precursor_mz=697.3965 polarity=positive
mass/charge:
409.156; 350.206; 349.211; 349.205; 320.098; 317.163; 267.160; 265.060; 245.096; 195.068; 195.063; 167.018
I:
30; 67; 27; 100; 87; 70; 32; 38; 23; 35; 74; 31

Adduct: [2M+H]+
Formula: C21H24N4O
Name: N-[(3-methyl-1H-pyrazol-4-yl)methyl]-4-(naphthalen-1-yl)piperidine-1-carboxamide
Smiles: Cc1n[nH]cc1CNC(=O)N1CCC(c2cccc3ccccc23)CC1
Instrument: Bruker timsTOF Pro 2
Collision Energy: 40 eV
Ccs: 253.8
